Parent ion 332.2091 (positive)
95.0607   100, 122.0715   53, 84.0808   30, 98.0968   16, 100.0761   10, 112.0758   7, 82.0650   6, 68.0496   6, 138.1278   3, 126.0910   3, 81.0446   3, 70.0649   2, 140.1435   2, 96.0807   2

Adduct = [M+H]+
Candidate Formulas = C14H26FN5O3 (-0.4 ppm), C17H25N5O2 (+3.0 ppm), C17H33NOS2 (+4.4 ppm), C22H25N3 (-9.1 ppm); 16 CHNOPSFCl formulas within 10 ppm
Formula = C17H25N5O2
Smiles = CC(C)CC(c1nc(Cc2cncn2C)no1)N1CCCCC1=O
Instrument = Bruker timsTOF Pro 2
Collision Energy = 60 eV
Ccs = 185.1
